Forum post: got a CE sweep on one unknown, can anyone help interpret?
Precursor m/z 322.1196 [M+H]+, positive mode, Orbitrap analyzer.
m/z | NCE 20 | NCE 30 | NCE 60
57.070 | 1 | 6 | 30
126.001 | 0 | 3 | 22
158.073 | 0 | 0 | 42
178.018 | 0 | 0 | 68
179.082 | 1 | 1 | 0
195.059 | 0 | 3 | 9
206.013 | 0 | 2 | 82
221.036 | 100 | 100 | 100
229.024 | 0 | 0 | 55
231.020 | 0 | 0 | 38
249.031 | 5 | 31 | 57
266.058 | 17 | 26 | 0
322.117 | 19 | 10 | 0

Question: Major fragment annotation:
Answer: 266.058 C13H13ClNO3+, 249.031 C13H10ClO3+, 221.036 C12H10ClO2+, 206.013 C11H7ClO2+, 178.018 C10H7ClO+, 57.070 C4H9+
Question: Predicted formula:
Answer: C17H20ClNO3
Question: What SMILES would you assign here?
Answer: COc1ccc(-c2ccc(CNCC3CCCO3)o2)cc1Cl
